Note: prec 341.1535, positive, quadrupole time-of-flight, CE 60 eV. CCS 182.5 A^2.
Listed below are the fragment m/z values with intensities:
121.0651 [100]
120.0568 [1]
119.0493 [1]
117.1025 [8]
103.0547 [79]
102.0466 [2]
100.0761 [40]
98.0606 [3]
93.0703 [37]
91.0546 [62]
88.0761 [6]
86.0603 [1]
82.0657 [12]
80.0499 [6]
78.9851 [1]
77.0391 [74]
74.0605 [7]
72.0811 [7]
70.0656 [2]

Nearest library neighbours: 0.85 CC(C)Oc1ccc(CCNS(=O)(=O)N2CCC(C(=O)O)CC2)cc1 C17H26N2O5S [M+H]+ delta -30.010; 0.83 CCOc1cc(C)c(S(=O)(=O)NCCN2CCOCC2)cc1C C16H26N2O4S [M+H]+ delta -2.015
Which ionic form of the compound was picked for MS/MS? [M+H]+
MONOISOTOPIC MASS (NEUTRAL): 340.1457
Elemental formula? C16H24N2O4S
Ion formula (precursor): C16H25N2O4S+
Note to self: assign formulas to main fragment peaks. 103.0547 C8H7+; 100.0761 C5H10NO+; 91.0546 C7H7+; 82.0657 C5H8N+; 77.0391 C6H5+
Rings/DBs: 6
Inferred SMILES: c1cc(S(C)(=O)=O)ccc1C(C)N1CCOC(CNC(C)=O)C1
